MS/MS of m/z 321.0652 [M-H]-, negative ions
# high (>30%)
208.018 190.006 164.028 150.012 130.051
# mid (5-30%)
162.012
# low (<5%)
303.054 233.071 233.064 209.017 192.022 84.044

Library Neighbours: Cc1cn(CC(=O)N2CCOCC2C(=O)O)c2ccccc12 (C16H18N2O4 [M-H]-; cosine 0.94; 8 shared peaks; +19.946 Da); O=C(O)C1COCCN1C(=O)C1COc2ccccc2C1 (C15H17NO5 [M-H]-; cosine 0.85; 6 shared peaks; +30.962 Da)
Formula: C15H15ClN2O4
Name: 4-[2-(6-chloro-1H-indol-1-yl)acetyl]morpholine-3-carboxylic acid
Smiles: O=C(O)C1COCCN1C(=O)Cn1ccc2ccc(Cl)cc21
Instrument: Bruker timsTOF Pro 2
Collision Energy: 40 eV
Ccs: 175.5
